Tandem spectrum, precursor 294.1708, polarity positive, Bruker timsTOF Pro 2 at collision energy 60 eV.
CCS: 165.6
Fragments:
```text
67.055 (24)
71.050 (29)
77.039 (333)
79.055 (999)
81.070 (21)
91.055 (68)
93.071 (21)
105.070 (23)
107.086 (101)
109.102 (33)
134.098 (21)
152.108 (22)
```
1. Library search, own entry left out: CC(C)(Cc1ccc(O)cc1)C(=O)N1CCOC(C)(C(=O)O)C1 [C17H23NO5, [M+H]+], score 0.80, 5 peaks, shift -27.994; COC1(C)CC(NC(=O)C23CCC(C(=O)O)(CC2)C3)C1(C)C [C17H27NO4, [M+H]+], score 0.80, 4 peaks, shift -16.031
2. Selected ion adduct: [M+H]+
3. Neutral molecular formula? C16H23NO4
4. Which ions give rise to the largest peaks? 107.086 C8H11+, 79.055 C6H7+, 77.039 C6H5+
5. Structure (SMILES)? C1CC2C=CC1C(C(=O)NC1(CC(=O)O)CCOCC1)C2
